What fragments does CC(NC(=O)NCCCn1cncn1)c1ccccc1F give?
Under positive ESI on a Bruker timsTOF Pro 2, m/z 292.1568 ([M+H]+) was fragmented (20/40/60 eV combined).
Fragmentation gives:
| m/z | rel. int. |
|---|---|
| 123.0610 | 100 |
| 110.0718 | 76 |
| 223.1248 | 75 |
| 101.0714 | 70 |
| 103.0547 | 62 |
| 153.0777 | 56 |
| 77.0387 | 22 |
| 127.0984 | 19 |
Ion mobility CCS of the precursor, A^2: 163.2
